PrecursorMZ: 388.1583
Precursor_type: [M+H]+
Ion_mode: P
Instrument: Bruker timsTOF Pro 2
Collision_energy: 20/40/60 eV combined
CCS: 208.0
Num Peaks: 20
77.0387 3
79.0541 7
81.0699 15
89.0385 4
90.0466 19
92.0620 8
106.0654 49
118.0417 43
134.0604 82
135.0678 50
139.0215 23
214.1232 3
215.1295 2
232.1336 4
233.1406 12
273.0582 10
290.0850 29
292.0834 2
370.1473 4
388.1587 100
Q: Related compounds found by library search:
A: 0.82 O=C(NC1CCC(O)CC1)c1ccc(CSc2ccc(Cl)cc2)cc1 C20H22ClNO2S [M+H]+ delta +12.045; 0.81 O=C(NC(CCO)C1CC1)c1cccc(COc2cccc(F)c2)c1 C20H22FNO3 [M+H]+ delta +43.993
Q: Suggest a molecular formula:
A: C21H25NO4S
Q: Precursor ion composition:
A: C21H26NO4S+
Q: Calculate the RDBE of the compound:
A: 10
Q: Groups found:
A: amide; sulfone; alcohol; benzene ring
Q: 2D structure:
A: Cc1ccc(S(=O)(=O)Cc2ccc(C(=O)NC3CCC(O)CC3)cc2)cc1
